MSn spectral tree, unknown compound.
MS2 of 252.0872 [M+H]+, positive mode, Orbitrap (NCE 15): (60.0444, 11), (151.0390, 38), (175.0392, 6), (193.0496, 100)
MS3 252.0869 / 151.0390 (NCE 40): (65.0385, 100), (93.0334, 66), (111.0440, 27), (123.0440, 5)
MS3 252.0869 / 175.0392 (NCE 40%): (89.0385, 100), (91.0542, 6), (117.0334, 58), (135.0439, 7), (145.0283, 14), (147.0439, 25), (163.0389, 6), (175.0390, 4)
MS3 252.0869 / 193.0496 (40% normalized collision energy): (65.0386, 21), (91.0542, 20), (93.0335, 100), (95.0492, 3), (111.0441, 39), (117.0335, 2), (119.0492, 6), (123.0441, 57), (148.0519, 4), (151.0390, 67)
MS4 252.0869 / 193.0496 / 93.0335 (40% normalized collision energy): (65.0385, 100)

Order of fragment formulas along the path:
C12H14NO5+, minus C4H7NO2 gives C8H7O3+
C12H14NO5+, minus C2H7NO2 gives C10H7O3+
C12H14NO5+, minus C2H5NO gives C10H9O4+, minus C4H4O3 gives C6H5O+
1. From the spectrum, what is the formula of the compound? C12H13NO5
2. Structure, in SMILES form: CC(=O)NC(CC(=O)O)c1ccc2c(c1)OCO2
